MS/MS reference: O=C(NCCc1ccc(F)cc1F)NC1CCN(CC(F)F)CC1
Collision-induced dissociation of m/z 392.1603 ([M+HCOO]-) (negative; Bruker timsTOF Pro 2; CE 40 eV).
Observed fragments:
136.0563[100]  134.0391[24]  206.1104[13]  121.0328[8]
134.0434[5]  188.0984[4]  206.1059[4]
CCS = 188.2
